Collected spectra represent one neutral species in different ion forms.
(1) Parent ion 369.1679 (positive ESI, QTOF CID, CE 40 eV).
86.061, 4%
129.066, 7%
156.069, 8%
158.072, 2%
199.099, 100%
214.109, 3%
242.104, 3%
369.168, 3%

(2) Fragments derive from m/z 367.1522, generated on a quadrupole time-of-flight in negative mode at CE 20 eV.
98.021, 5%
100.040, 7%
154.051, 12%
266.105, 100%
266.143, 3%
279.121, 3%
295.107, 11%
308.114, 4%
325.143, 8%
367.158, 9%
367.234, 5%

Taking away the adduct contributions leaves 368.1606 from 369.1679 as [M+H]+; 368.1595 from 367.1522 as [M-H]-.
Molecular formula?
C18H20N6O3
Annotated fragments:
from the [M-H]- precursor, 325.143 C16H17N6O2-; 308.114 C16H14N5O2-; 266.143 C15H16N5-; 266.105 C14H12N5O-; 100.040 C4H6NO2-
Structure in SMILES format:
CC(=O)N1CC(O)CC1c1nc(-c2ccc(-n3nc(C)cc3C)nc2)no1
